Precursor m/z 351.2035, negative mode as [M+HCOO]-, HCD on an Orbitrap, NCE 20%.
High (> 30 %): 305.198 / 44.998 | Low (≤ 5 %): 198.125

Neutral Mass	306.2056
Candidate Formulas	C16H34OS2 (+0.6 ppm), C16H26N4O2 (-0.9 ppm), C15H30O6 (+3.5 ppm); 7 CHNOPSFCl formulas within 5 ppm
Formula	C16H26N4O2
Fragments	305.198 C16H25N4O2-
Smiles	CC(C)C(N)C(=O)NCC(=O)NCCN(C)c1ccccc1
